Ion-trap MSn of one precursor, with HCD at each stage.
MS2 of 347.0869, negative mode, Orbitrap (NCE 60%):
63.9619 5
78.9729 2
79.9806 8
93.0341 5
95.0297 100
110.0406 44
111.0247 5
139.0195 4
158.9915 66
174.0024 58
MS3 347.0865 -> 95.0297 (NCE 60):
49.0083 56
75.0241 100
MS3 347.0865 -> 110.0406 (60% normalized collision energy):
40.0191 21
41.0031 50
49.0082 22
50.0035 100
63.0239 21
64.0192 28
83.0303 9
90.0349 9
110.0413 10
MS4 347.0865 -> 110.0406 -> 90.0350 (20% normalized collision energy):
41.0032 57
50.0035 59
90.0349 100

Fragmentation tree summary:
C17H16FN2O3S- -(C11H12N2O3S)-> C6H4F-
Q: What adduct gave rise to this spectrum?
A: [M-H]-
Q: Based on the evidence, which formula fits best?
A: C17H17FN2O3S
Q: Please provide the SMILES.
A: c1ccc(C2NC(=O)CCC2NS(=O)(=O)c2ccc(F)cc2)cc1
